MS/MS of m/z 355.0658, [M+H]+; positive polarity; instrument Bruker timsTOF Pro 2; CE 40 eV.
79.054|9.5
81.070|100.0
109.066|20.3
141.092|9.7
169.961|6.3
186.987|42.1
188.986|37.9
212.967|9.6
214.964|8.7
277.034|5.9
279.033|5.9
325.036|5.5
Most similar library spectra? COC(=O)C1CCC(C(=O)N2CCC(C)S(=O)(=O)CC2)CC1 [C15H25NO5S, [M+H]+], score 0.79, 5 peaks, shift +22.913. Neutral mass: 354.0579. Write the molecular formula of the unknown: C15H19BrN2O3. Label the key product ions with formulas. 212.967 C7H6BrN2O+, 186.987 C6H8BrN2+, 141.092 C8H13O2+, 109.066 C7H9O+, 81.070 C6H9+. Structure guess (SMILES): COC(=O)C1CCCC(C(=O)Nc2ccc(Br)c(C)n2)C1.
